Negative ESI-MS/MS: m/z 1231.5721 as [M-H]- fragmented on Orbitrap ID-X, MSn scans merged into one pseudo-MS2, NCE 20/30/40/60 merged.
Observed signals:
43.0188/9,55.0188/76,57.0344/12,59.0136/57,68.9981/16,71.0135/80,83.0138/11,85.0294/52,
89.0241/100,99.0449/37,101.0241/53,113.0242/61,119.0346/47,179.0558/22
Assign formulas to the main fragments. 113.0242 C5H5O3-, 89.0241 C3H5O3-, 71.0135 C3H3O2-, 59.0136 C2H3O2-, 55.0188 C3H3O-
Loss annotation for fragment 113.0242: C54H86O24
Which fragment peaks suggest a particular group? 113.0242 = hexuronic-acid or hexose ring fragment, 59.0136 = acetate or sugar cross-ring ion
Elemental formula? C59H92O27
double_bond_equivalents: 14
How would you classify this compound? Terpene glycosides
Q: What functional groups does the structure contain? carboxylic acid, ester, alcohol, glycoside
Structure, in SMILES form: CC=C(C)C(=O)OC1C(OC(C)=O)C2(CO)C(CC1(C)C)C1=CCC3C4(C)CCC(OC5OC(C(=O)O)C(O)C(OC6OCC(O)C(OC7OCC(O)C(O)C7O)C6O)C5OC5OC(CO)C(O)C(O)C5O)C(C)(C)C4CCC3(C)C1(C)C(O)C2O
